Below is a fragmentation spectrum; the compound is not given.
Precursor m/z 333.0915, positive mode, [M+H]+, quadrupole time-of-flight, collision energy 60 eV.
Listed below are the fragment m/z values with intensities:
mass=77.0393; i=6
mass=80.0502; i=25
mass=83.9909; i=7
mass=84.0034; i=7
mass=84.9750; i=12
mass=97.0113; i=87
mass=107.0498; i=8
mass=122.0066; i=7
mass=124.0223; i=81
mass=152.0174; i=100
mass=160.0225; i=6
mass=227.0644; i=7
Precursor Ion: C16H17N2O4S+
Fragments: 227.0644 C13H11N2S+; 152.0174 C7H6NOS+; 124.0223 C6H6NS+; 122.0066 C6H4NS+; 107.0498 C7H7O+
Diagnostic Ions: 77.0393 = phenyl
Formula: C16H16N2O4S
Rdbe: 10
Smiles: C1(c2nc(C(=O)Nc3ccc(OCC(=O)O)cc3C)cs2)CC1
Name: 2-[4-(2-cyclopropyl-1,3-thiazole-4-amido)-3-methylphenoxy]acetic acid
